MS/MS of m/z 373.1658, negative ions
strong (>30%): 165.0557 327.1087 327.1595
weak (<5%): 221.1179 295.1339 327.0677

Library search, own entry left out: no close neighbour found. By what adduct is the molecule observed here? [M+HCOO]-. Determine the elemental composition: C20H24O4. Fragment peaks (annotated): 327.1595 C20H23O4-. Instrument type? Orbitrap ID-X. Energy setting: 15% (normalized).
